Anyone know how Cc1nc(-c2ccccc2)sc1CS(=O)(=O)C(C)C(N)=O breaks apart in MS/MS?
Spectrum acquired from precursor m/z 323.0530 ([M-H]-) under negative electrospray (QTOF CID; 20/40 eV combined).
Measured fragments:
strong (>30%): 116.9886 [C3H3NO2S-] 134.9994 [C3H5NO3S-]
medium (5-30%): 84.0454 174.0371 [C10H8NS-] 323.0519 [C14H15N2O3S2-]
weak (<5%): 70.9967 [C3H3S-]
CCS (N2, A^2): 174.6
